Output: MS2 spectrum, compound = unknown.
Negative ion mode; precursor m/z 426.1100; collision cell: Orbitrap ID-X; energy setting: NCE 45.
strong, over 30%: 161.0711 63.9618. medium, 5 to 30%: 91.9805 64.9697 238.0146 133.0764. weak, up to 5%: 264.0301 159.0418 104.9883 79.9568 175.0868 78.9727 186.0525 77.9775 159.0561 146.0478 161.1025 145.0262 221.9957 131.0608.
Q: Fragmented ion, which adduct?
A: [M-H]-
Q: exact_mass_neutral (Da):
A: 427.1177
Q: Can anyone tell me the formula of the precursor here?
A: C19H19F3N3O3S-
Q: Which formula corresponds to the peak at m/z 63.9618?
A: O2S-
Q: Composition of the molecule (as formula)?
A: C19H20F3N3O3S
Q: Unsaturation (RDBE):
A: 10
Q: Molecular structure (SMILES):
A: Cc1nn(CCNS(=O)(=O)Cc2ccc(C(F)(F)F)cc2)c(C)c1-c1ccco1
